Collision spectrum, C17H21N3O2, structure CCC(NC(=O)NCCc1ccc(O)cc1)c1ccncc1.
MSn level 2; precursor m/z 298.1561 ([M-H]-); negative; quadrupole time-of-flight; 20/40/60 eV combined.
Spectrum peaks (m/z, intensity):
**S [>30%]** 119.050 [C8H7O-]	136.077 [C8H10NO-]	178.098 [C9H12N3O-]	298.157 [C17H20N3O2-]
**M [5-30%]** 106.043
**W [<5%]** 78.036 [C5H4N-]	93.035 [C6H5O-]	162.055 [C9H8NO2-]
Ion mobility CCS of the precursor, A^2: 170.7
